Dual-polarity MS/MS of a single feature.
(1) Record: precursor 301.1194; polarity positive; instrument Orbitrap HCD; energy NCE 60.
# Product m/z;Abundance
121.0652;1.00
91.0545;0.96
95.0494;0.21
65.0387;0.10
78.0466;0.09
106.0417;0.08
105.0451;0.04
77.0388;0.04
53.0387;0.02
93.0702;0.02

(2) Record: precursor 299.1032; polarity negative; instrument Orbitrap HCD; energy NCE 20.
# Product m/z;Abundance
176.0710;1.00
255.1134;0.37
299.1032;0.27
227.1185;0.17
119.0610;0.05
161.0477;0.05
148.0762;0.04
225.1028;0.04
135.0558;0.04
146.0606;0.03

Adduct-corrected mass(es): 300.1121 from 301.1194 as [M+H]+, 300.1105 from 299.1032 as [M-H]-.
Formula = C16H16N2O4
Fragments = from the [M+H]+ precursor, 121.0652 C8H9O+; 95.0494 C6H7O+; 91.0545 C7H7+; 78.0466 C6H6+; 65.0387 C5H5+
Smiles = COc1cccc(CN(C)C(=O)c2ccc(C(=O)O)cn2)c1
